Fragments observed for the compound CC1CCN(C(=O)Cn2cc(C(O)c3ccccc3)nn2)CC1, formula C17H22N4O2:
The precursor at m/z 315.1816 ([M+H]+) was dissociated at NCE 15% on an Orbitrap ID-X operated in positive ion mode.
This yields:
98.0965 | 45 = C6H12N+
112.1122 | 7 = C7H14N+
126.0914 | 10 = C7H12NO+
140.1070 | 100 = C8H14NO+
167.1181 | 9
241.1703 | 8
269.1652 | 37
315.1819 | 4 = C17H23N4O2+
